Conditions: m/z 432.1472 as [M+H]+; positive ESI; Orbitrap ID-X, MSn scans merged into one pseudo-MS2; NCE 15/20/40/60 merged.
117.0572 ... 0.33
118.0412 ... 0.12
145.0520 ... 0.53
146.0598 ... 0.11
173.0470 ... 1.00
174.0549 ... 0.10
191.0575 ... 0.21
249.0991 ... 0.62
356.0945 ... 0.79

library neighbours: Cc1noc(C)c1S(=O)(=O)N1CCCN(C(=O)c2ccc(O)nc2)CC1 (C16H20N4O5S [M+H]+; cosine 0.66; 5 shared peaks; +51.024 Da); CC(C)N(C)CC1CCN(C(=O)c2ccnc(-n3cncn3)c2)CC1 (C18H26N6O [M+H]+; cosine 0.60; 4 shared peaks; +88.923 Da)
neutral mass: 431.1403
formula: C22H25NO6S
fragments: 356.0945 C19H18NO4S+; 249.0991 C13H15NO4+; 191.0575 C10H9NO3+; 145.0520 C9H7NO+; 117.0572 C8H7N+
groups: ester, methoxy, aniline nitrogen, sulfonamide, benzene ring, furan
smiles: C(COC(=O)c1c(C)oc2ccc(NS(=O)(=O)c3c(C)cc(C)cc3C)cc12)OC
